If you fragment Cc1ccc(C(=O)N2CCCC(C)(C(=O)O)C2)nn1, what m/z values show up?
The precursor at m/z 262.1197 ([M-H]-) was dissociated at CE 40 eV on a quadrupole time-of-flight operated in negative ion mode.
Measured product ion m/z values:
dominant [30-100%] | 218.129
intermediate [5-30%] | 95.026 134.035 161.098 177.020 177.101
minor [0-5%] | 133.074 177.035
Collision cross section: 184.4
